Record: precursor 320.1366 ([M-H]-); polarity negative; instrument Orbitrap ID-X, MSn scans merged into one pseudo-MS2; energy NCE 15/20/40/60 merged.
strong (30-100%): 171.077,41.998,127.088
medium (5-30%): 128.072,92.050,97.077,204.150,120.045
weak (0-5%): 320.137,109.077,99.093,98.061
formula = C14H19N5O4
smiles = [N-]=[N+]=Nc1ccccc1COC(=O)NCCCCC(N)C(=O)O
